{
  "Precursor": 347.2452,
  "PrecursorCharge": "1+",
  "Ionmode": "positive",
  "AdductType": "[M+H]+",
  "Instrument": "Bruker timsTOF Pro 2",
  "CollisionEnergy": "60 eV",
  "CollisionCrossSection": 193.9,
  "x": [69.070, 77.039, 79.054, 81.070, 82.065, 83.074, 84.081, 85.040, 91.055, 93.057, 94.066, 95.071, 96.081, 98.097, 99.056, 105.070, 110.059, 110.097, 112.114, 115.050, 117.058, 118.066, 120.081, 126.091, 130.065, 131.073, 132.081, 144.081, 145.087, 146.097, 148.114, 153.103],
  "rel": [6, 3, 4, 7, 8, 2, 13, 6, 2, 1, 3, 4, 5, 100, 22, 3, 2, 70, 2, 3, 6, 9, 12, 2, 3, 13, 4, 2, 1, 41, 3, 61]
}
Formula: C19H30N4O2
Translate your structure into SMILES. CC(C(=O)NC(=O)NC(C)(C)C)N1CCC(Nc2ccccc2)CC1
